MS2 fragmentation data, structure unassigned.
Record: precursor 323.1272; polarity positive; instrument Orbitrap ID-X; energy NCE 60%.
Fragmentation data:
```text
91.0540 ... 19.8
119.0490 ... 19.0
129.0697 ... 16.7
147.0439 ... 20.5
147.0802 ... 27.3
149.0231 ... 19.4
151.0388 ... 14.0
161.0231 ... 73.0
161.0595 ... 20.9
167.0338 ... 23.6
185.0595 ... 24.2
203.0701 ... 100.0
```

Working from [M+H]+: M = 323.1272 - 1.0073 = 322.1199 Da.
My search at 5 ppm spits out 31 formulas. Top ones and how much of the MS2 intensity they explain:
C18H20F2OS -1.1 ppm, 83%
C14H19N4O3P +1.4 ppm, 94%
C20H18O4 -1.8 ppm, 100%
C13H15FN6O3 +3.0 ppm, 94%
Top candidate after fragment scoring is C20H18O4 at -1.8 ppm with RDBE 12.
Candidate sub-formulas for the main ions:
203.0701 C12H11O3+, loss of C8H8O
185.0595 C12H9O2+, loss of C8H10O2
161.0595 C10H9O2+, loss of C10H10O2
161.0231 C9H5O3+, loss of C11H14O
147.0802 C10H11O+, loss of C10H8O3
Substructures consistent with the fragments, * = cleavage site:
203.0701 *C(=O)c1ccc2c(c1O)C=CC(C)(C)O2
185.0595 *C(=O)c1ccc2c(c1*)C=CC(C)(C)O2
What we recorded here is Isobavachromene, with formula C20H18O4 and SMILES c1(O)ccc(C=CC(=O)c2ccc3c(c2O)C=CC(C)(C)O3)cc1.
NP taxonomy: Shikimates and Phenylpropanoids > Flavonoids > Chalcones
Natural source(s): Dorstenia poinsettifolia, Dorstenia barteri, Dorstenia mannii and 8 more
